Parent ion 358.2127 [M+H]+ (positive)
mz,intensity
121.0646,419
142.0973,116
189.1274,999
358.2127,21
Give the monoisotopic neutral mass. 357.2052
Chemical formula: C20H27N3O3
Note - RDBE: 9
Enter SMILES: C1CCCCC1(C(=O)N1CCN2C(=O)NCC2C1)c1ccccc1OC
MS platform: Orbitrap ID-X
Collision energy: 20% (normalized)
